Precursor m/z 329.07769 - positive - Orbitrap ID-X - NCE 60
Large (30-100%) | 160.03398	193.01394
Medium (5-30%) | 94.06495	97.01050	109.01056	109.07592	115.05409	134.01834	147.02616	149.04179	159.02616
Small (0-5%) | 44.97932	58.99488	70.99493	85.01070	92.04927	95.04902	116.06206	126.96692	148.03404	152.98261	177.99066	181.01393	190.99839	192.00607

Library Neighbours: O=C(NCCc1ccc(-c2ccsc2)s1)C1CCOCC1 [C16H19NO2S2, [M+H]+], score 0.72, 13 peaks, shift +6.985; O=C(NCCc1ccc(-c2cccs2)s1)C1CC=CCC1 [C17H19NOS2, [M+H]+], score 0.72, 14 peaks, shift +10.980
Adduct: [M+H]+
Formula: C17H16N2OS2
Groups: urea; benzene ring; thiophene
Smiles: O=C(NCCc1ccc(-c2cccs2)s1)Nc1ccccc1
